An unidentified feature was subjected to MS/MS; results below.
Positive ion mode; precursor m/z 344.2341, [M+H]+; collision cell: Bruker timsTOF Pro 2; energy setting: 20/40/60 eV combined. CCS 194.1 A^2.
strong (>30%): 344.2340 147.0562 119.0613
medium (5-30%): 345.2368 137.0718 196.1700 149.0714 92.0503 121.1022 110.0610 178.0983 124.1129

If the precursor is [M+H]+, then M = 344.2341 - 1.0073 = 343.2268 Da.
Formula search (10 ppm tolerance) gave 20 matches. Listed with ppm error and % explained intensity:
C13H29N9S +0.5 ppm, 45%
C20H29N3O2 +2.5 ppm, 88%
C15H30ClN7 +5.0 ppm, 67%
C13H26FN9O +7.0 ppm, 59%
Fragment-based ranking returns C20H29N3O2; error = +2.5 ppm, RDBE = 8.
What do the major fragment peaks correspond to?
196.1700 C12H22NO+, loss of C8H8N2O
178.0983 C9H12N3O+, loss of C11H18O
149.0714 C8H9N2O+, loss of C12H21NO
147.0562 C8H7N2O+, loss of C12H23NO
124.1129 C8H14N+, loss of C12H16N2O2
121.1022 C9H13+, loss of C11H17N3O2
119.0613 C7H7N2+, loss of C13H23NO2
Fragment-to-structure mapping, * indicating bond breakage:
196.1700 *N(C)C1CC(OCC)C12CCCCC2
178.0983 *N(C)C(=O)c1cnc(C2CC2)nc1
149.0714 *C(=O)c1cnc(C2CC2)nc1
147.0562 *C(=O)c1cnc(C2CC2)nc1
These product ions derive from c1(C(=O)N(C)C2CC(OCC)C23CCCCC3)cnc(C2CC2)nc1, molecular formula C20H29N3O2.
